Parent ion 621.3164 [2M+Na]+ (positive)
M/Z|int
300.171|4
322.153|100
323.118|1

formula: C17H21N3O2
fragments: 322.153 C17H21N3NaO2+
instrument: Bruker timsTOF Pro 2
collision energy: 40 eV
ccs: 248.4
